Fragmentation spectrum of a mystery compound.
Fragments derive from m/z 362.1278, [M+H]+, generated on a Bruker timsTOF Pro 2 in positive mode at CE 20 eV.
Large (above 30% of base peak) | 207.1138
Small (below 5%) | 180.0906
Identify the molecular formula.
C18H20ClN3O3
Predicted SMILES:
c1(NC(=O)C(C)Nc2ccc(NC(=O)COC)cc2)ccccc1Cl
